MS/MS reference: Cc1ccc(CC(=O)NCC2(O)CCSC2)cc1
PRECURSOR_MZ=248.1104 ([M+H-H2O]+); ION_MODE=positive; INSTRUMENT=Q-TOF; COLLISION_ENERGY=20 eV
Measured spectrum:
99.0268:999[C5H7S+] 105.0696:97[C8H9+] 116.0534:51[C5H10NS+] 134.0980:71[C9H12N+] 248.1115:196[C14H18NOS+]
